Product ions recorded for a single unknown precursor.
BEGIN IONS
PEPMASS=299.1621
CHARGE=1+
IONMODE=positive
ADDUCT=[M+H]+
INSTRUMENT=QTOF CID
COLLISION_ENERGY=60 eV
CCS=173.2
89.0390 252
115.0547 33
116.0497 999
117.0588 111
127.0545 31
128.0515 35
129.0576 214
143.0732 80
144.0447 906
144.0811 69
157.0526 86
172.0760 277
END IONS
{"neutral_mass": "298.1542", "precursor_ion": "C15H19N6O+", "fragments": "172.0760 C11H10NO+, 144.0447 C9H6NO+, 129.0576 C9H7N+, 117.0588 C8H7N+, 116.0497 C8H6N+", "formula": "C15H18N6O", "rdbe": "10", "groups": "amide; aniline nitrogen; benzene ring; indole", "smiles": "CCn1cc(C(=O)Nc2nc(N(C)C)n[nH]2)c2ccccc21", "name": "N-[3-(dimethylamino)-1H-1,2,4-triazol-5-yl]-1-ethyl-1H-indole-3-carboxamide"}
